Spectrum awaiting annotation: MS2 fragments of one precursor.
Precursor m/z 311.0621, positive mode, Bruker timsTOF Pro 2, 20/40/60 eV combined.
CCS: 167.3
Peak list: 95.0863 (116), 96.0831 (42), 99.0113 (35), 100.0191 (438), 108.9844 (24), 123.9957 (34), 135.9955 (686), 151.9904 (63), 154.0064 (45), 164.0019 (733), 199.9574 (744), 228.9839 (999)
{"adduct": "[M+H]+", "formula": "C14H15ClN2O2S", "smiles": "CC1=C(C)CN(S(=O)(=O)c2ccc(C#N)cc2Cl)CC1", "name": "3-chloro-4-[(4,5-dimethyl-1,2,3,6-tetrahydropyridin-1-yl)sulfonyl]benzonitrile"}
